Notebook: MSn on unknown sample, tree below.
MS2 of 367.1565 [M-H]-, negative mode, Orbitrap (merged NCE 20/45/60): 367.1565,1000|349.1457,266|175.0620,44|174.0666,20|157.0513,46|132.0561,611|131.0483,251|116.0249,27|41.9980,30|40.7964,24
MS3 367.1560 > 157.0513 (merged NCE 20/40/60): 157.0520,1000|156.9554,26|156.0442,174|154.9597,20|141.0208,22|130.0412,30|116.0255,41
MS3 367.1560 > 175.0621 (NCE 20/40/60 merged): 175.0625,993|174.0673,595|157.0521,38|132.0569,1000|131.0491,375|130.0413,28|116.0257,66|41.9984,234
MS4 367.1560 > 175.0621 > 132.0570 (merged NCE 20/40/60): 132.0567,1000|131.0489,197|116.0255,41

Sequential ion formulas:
C23H19N4O- -(C15H14O)-> C8H5N4-
C23H19N4O- -(C15H12)-> C8H7N4O- -(CHNO)-> C7H6N3-
Question: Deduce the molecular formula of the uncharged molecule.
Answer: C23H20N4O
Question: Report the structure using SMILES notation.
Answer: Cc1nc2nccc(C(=O)N3CCc4ccccc4C3c3ccccc3)c2[nH]1
